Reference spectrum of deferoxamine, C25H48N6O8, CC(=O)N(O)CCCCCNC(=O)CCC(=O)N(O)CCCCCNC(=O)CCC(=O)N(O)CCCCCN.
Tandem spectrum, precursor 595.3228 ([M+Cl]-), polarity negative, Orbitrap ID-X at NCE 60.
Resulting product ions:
(58.0295, 2) [C2H4NO-]; (59.0133, 33) [C2H3O2-]; (72.0451, 3) [C3H6NO-]; (82.0291, 3); (98.0242, 100) [C4H4NO2-]; (136.0759, 4); (151.0873, 2) [C8H11N2O-]; (153.1028, 5) [C8H13N2O-]; (155.1183, 2) [C8H15N2O-]; (163.0869, 6) [C9H11N2O-]; (179.0815, 4); (181.0972, 13)
